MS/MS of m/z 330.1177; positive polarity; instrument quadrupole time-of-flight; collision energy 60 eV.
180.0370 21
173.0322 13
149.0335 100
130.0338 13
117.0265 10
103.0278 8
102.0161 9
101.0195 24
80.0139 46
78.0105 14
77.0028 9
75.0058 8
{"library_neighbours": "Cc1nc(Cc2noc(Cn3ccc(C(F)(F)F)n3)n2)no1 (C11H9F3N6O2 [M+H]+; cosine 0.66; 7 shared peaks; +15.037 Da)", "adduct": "[M+H]+", "candidate_formulas": "C15H18ClF2N3O (-0.7 ppm), C13H14F3N5O2 (+1.4 ppm), C16H13F2N5O (+4.9 ppm), C12H16FN5O5 (-9.5 ppm); 55 CHNOPSFCl formulas within 10 ppm", "formula": "C13H14F3N5O2", "precursor_ion": "C13H15F3N5O2+", "fragments": "180.0370 C8H4F2N3+, 149.0335 C7H5N2O2+, 103.0278 C6H3N2+", "smiles": "NC1CCN(C(=O)c2cc(Cn3ccc(C(F)(F)F)n3)on2)C1"}
